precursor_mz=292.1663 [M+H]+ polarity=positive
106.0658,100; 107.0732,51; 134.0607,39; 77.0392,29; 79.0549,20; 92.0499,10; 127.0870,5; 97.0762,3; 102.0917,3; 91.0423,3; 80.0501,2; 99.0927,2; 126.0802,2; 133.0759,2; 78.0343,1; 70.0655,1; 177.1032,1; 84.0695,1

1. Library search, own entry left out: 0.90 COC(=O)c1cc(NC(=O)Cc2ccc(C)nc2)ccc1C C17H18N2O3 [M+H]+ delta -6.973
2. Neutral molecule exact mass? 291.1583
3. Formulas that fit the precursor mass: C15H21N3O3 (+2.5 ppm), C13H26NO4P (-3.2 ppm), C13H18FN7 (-6.0 ppm), C9H22N7O2P (+6.1 ppm), C15H21F4N (-6.8 ppm); 15 CHNOPSFCl formulas within 10 ppm
4. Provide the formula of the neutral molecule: C15H21N3O3
5. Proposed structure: COCCN1CCN(C(=O)Cc2ccc(C)nc2)CC1=O
6. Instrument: Bruker timsTOF Pro 2
7. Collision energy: 60 eV
8. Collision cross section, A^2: 158.1
